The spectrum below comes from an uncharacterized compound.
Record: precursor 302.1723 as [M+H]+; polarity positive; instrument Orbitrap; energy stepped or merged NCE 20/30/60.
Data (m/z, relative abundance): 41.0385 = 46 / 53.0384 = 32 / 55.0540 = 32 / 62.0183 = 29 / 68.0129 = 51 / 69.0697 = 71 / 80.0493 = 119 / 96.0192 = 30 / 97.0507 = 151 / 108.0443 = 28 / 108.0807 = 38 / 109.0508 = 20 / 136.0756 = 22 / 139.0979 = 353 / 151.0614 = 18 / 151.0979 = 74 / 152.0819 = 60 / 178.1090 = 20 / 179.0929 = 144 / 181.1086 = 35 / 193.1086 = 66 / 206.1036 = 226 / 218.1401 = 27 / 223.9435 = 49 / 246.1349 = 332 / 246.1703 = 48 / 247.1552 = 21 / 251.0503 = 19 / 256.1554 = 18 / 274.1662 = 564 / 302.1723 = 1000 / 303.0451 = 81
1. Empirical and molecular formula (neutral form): C14H19N7O
2. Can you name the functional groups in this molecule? amide
3. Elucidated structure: c12ncnn1CC(C)CN2C(=O)c1cn(CC2CCC2)nn1
